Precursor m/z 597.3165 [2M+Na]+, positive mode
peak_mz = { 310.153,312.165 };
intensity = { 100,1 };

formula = C16H21N3O2
rdbe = 8
instrument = Bruker timsTOF Pro 2
collision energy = 40 eV
ccs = 243.6
